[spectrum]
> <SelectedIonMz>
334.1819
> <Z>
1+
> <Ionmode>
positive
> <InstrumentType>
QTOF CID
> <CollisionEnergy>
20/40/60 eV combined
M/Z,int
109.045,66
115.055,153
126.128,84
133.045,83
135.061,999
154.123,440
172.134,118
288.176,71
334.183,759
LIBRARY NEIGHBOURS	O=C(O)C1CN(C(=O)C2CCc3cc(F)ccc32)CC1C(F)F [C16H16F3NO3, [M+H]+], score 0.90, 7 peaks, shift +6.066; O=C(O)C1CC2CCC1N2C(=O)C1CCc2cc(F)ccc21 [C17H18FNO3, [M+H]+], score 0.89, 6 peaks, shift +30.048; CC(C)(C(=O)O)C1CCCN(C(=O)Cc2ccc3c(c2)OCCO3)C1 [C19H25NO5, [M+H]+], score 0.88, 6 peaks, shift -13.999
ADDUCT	[M+H]+
FORMULA	C19H24FNO3
SMILES	C1CC(C(C)(C)C(=O)O)CN(C(=O)C2CCc3cc(F)ccc32)C1
